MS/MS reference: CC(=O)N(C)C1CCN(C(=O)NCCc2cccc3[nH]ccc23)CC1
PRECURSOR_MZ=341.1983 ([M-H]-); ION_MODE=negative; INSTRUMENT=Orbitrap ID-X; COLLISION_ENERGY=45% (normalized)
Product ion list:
m=41.998;h=57[CNO-] m=72.045;h=6[C3H6NO-] m=130.066;h=100[C9H8N-] m=185.072;h=44[C11H9N2O-] m=341.198;h=7[C19H25N4O2-]
